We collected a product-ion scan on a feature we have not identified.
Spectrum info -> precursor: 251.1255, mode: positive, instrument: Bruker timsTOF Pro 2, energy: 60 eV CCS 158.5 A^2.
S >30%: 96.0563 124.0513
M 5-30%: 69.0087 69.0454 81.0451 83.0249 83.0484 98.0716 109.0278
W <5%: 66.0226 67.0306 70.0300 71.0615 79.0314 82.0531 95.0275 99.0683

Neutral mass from [M+H]+: 251.1255 - 1.0073 = 250.1182 Da.
The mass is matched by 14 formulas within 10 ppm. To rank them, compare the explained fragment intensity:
C10H14N6O2 +1.6 ppm, 99%
C7H15FN6O3 -3.0 ppm, 96%
C14H18O4 -9.1 ppm, 71%
C12H17F3O2 +0.6 ppm, 67%
Most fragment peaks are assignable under C10H14N6O2, so it is kept (+1.6 ppm, RDBE 7).
Which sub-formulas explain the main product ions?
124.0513 C5H6N3O+, loss of C5H9N3O
98.0716 C4H8N3+, loss of C6H7N3O2
96.0563 C4H6N3+, loss of C6H9N3O2
83.0249 C3H3N2O+, loss of C7H12N4O
81.0451 C4H5N2+, loss of C6H10N4O2
69.0454 C3H5N2+, loss of C7H10N4O2
69.0087 C2HN2O+, loss of C8H14N4O
So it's Cc1noc(C(C)NC(=O)Nc2ccnn2C)n1, which fits C10H14N6O2.
